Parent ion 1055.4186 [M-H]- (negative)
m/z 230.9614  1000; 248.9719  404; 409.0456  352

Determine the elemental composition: C52H74Cl2O18. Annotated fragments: 409.0456 C16H19Cl2O8-, 248.9719 C9H7Cl2O4-, 230.9614 C9H5Cl2O3-. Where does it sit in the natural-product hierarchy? Polyketides; Macrolides. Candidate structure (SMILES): C1=C(COC2OC(C)C(OC(=O)c3c(O)c(Cl)c(O)c(Cl)c3CC)C(O)C2OC)C(=O)OC(C(C)O)CC=C(C)C=C(C)C(OC2OC(C)(C)C(OC(=O)C(C)C)C(O)C2O)C(CC)C=C(C)C(O)CC=C1. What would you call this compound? Fidaxomicin. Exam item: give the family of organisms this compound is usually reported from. Micromonosporaceae. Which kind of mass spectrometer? Orbitrap ID-X. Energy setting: NCE 20.
